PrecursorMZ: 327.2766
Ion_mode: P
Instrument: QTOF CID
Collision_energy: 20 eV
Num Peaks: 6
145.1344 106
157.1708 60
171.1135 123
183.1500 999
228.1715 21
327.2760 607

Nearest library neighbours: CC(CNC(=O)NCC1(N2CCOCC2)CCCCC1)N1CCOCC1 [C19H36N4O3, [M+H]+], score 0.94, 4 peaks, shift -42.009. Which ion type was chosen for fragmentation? [M+H]+. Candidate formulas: C17H34N4O2 (+3.5 ppm), C12H32F2N8 (-7.6 ppm), C10H31FN10O (+8.2 ppm), C22H34N2 (-8.8 ppm). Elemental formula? C17H34N4O2. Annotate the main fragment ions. 183.1500 C10H19N2O+, 171.1135 C8H15N2O2+, 157.1708 C9H21N2+, 145.1344 C7H17N2O+. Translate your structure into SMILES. CC(CN1CCCCCC1)NC(=O)NCCN1CCCOCC1.
